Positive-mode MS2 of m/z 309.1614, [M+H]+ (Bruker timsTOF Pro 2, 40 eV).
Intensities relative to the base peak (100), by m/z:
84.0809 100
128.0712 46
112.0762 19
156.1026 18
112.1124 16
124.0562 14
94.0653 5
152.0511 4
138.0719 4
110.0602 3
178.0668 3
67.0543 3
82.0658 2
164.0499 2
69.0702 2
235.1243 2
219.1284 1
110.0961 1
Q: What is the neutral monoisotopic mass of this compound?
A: 308.1536
Q: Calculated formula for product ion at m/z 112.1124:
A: C7H14N+
Q: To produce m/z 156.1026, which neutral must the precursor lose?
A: C8H8FNO
Q: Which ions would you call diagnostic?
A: 84.0809 = tetrahydropyridinium (piperidine type)
Q: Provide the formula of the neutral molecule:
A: C16H21FN2O3
Q: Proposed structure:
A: CCOC(=O)N1CCCC(C(=O)Nc2ccc(C)cc2F)C1
Q: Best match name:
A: ethyl 3-[(2-fluoro-4-methylphenyl)carbamoyl]piperidine-1-carboxylate
